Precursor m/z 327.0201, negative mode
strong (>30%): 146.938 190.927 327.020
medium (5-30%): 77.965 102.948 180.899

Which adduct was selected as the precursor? [M-H]-. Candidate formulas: C12H16ClF2O2PS (+2.6 ppm), C13H13ClN2O4S (-3.3 ppm), C6H12F4N4O3S2 (-4.0 ppm); 58 CHNOPSFCl formulas within 5 ppm. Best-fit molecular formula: C13H13ClN2O4S. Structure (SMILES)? CC1=NS(=O)(=O)N(C)C=C1C(=O)OCc1ccccc1Cl. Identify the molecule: 2-CHLOROBENZYL 2,5-DIMETHYL-2H-1,2,6-THIADIAZINE-4-CARBOXYLATE 1,1-DIOXIDE. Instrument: Orbitrap ID-X. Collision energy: 20% (normalized).
